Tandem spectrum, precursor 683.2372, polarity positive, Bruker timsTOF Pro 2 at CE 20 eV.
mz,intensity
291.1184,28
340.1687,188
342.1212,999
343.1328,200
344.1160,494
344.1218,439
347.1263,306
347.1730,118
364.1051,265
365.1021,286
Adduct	[2M+H]+
Formula	C15H20ClN3O4
Fragments	342.1212 C15H21ClN3O4+
